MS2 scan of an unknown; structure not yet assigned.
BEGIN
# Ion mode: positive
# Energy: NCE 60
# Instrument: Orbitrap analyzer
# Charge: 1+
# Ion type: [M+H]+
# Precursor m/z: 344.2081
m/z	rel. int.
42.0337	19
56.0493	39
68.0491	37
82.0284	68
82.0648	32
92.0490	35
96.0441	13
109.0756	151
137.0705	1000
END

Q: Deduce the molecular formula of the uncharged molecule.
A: C18H25N5O2
Q: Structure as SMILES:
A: N1(C(=O)c2cn(C)nc2CC)CCC2CCC21c1nnc(C(C)C)o1
